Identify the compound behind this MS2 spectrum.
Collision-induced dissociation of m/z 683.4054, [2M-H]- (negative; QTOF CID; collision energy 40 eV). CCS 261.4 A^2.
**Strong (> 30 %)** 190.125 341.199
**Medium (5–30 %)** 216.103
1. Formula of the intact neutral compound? C19H26N4O2
2. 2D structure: Cc1nn(C)c(C)c1NC(=O)N1CCCCC1Cc1ccc(O)cc1
